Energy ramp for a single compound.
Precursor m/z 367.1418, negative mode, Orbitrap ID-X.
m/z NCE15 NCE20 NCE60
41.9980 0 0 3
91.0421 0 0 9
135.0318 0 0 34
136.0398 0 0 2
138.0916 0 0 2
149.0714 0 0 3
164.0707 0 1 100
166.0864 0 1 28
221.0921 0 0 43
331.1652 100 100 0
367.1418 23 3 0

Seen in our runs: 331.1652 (C18H23N2O4-) tops the low-energy scan, 164.0707 (C9H10NO2-) tops the high-energy scan.
Adduct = [M+Cl]-
Fragments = 331.1652 C18H23N2O4-; 221.0921 C11H13N2O3-; 166.0864 C9H12NO2-; 164.0707 C9H10NO2-
Formula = C18H24N2O4
Smiles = CCOC(=O)c1cccc(NC(=O)CNC(=O)C2CCCCC2)c1
